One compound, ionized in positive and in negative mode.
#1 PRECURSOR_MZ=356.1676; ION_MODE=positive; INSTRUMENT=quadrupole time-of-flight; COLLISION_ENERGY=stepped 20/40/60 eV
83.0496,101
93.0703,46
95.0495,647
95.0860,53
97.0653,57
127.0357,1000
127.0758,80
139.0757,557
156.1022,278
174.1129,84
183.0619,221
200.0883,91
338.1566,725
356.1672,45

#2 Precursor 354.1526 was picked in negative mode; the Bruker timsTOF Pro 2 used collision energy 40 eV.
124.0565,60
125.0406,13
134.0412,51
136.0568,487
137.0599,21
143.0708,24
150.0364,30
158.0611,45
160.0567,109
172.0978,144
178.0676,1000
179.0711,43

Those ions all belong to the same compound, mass 355.1603 from 356.1676 as [M+H]+; 355.1599 from 354.1526 as [M-H]-.
Formula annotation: C18H23F2NO4. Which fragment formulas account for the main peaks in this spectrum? from the [M-H]- precursor, 178.0676 C10H9FNO-; 172.0978 C8H14NO3-; 160.0567 C10H7FN-; 158.0611 C10H8NO-. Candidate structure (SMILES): C1COCCC1C(CNC(=O)CCCc1c(F)cccc1F)C(=O)O. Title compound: 3-[4-(2,6-difluorophenyl)butanamido]-2-(oxan-4-yl)propanoic acid.
